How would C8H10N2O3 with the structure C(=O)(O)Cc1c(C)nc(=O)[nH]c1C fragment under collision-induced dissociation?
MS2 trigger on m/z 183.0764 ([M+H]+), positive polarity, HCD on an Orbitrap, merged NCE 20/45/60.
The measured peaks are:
strong (>30%): 137.0707 183.0765
medium (5-30%): 42.0336 69.0569 94.0648 95.0600 112.0754 138.0785
